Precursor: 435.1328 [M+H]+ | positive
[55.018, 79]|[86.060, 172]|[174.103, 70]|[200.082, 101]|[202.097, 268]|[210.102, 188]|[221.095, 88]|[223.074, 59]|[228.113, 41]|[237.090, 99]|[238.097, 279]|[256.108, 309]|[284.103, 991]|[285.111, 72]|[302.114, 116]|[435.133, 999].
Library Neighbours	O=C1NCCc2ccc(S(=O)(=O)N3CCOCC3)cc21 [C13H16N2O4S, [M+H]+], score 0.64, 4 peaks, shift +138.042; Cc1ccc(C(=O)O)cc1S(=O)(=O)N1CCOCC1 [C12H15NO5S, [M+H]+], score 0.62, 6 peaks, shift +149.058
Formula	C19H22N4O6S
Fragments	284.103 C15H14N3O3+, 256.108 C14H14N3O2+, 238.097 C14H12N3O+
Smiles	COc1ccc(-c2c(C)nn3c2NC(=O)CCC3=O)cc1S(=O)(=O)N1CCOCC1
Name	3-[4-METHOXY-3-(MORPHOLINE-4-SULFONYL)PHENYL]-2-METHYL-4H,5H,6H,7H,8H-PYRAZOLO[1,5-A][1,3]DIAZEPINE-5,8-DIONE
Instrument	Orbitrap ID-X, MSn scans merged into one pseudo-MS2
Collision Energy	merged NCE 20/30/40/60
